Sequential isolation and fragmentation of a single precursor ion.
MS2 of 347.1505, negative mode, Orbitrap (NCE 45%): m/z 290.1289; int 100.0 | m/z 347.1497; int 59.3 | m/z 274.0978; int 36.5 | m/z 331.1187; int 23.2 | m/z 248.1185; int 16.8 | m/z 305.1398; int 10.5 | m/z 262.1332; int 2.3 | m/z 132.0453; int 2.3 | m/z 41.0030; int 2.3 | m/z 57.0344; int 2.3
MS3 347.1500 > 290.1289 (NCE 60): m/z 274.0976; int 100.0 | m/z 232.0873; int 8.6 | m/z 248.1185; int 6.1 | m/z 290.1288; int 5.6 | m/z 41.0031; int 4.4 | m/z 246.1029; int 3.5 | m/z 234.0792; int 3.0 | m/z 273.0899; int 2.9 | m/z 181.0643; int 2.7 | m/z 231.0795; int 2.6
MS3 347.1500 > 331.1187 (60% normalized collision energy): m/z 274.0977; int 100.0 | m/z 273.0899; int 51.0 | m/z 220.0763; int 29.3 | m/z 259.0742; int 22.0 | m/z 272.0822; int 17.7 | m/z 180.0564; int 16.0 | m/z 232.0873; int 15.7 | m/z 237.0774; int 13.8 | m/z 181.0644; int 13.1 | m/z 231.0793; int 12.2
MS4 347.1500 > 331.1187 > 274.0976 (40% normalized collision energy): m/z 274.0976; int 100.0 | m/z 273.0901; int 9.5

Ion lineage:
C20H19N4O2- -(C2H3NO)-> C18H16N3O-
C20H19N4O2- -(CH4)-> C19H15N4O2- -(C2H3NO)-> C17H12N3O-
Precursor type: [M-H]-. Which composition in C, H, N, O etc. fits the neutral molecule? C20H20N4O2. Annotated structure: CCc1c(-c2ccc(C(=O)NC)nc2)cnc(N)c1-c1ccc(O)cc1.
